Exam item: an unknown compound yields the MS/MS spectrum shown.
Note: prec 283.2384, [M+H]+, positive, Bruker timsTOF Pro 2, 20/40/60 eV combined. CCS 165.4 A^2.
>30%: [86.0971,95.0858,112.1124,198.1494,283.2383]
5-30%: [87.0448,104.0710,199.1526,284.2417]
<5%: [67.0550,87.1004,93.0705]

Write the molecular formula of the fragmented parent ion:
C16H31N2O2+
Chemical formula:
C16H30N2O2
Structure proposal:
COCCC(=O)NCC1(N2CCCCC2)CCCCC1
